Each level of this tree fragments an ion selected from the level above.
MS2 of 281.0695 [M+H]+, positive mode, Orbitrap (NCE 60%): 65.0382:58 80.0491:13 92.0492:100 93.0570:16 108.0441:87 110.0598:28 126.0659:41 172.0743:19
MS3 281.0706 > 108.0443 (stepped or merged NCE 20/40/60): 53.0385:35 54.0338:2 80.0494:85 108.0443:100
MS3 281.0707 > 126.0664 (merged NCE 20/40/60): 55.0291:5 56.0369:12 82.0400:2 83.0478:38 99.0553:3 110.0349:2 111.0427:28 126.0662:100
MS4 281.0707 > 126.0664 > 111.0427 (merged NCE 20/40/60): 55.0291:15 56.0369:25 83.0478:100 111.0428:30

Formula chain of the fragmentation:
C11H13N4O3S+ -(C6H5NO2S)-> C5H8N3O+ -(CH3)-> C4H5N3O+
formula: C11H12N4O3S
class: Benzene and substituted derivatives / Benzenesulfonamides
smiles: COc1cnc(NS(=O)(=O)c2ccc(N)cc2)nc1
name: sulfameter
